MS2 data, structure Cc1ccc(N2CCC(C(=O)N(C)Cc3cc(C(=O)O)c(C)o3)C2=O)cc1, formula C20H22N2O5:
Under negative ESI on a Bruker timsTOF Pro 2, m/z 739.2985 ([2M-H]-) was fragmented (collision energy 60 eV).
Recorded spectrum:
m/z: 93.0341; 124.0769; 137.0246; 162.0917; 168.0657; 174.0922; 245.1305; 271.1083; 281.1677; 325.1554; 369.1472
Rel. Int.: 0.05; 0.91; 0.07; 0.48; 0.11; 0.24; 0.11; 0.99; 0.04; 1.00; 0.30
ion: C6H5O-; C7H10NO-; C7H5O3-; C10H12NO-; C8H10NO3-; C11H12NO-; C14H17N2O2-; -; C18H21N2O-; C19H21N2O3-; C20H21N2O5-
